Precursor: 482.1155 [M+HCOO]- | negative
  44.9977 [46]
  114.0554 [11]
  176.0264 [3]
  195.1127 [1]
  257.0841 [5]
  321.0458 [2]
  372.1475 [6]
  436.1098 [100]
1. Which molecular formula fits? C20H24ClN3O4S
2. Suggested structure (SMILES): CC1=C(c2cccc(Cl)c2)S(=O)(=O)N=C1N1CCC(NC(=O)C2CCCO2)CC1
3. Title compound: N-{1-[5-(3-CHLOROPHENYL)-4-METHYL-1,1-DIOXIDO-3-ISOTHIAZOLYL]-4-PIPERIDINYL}TETRAHYDRO-2-FURANCARBOXAMIDE
4. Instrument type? Orbitrap ID-X
5. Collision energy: NCE 20%
